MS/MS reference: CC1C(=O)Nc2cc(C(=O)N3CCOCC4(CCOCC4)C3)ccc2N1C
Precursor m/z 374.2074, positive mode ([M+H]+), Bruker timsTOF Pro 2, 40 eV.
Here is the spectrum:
160.064 10
175.087 9
203.082 100
